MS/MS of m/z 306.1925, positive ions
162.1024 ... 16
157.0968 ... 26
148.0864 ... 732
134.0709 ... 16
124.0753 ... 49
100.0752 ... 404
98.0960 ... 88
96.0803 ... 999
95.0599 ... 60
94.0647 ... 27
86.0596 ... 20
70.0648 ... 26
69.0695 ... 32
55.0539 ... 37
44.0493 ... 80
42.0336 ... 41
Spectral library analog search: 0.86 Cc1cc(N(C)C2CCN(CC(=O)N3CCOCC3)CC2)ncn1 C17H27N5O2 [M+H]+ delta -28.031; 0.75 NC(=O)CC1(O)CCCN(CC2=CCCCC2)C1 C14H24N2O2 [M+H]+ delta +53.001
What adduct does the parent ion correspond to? [M+H]+
Formula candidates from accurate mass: C15H23N5O2 (+0.2 ppm), C12H24FN5O3 (-3.6 ppm), C10H23F4N5O (+4.4 ppm), C14H27NO6 (+4.5 ppm); 6 CHNOPSFCl formulas within 5 ppm
Candidate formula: C15H23N5O2
Major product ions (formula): 148.0864 C8H10N3+, 124.0753 C7H10NO+, 100.0752 C5H10NO+, 98.0960 C6H12N+, 96.0803 C6H10N+, 95.0599 C5H7N2+, 44.0493 C2H6N+, 42.0336 C2H4N+
Determine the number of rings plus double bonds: 7
Deduced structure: O=C(CN1CCC(Nc2ccncn2)CC1)N1CCOCC1
Instrument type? Orbitrap ID-X
Energy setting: NCE 60
